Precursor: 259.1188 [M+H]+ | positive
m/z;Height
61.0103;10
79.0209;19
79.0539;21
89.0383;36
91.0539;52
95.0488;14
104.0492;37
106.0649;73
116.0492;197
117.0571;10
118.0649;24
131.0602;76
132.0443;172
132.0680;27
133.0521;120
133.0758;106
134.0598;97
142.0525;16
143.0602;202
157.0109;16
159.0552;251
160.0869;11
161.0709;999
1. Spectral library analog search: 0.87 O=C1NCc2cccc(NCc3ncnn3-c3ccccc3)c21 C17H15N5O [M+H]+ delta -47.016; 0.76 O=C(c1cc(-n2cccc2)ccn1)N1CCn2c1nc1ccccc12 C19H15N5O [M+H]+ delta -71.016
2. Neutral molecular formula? C13H14N4O2
3. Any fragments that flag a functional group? 91.0539 = benzyl/tropylium
4. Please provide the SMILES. CCc1nc(CNc2cccc3c2C(=O)NC3)no1
5. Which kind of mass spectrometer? Orbitrap ID-X
6. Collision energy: 60% (normalized)
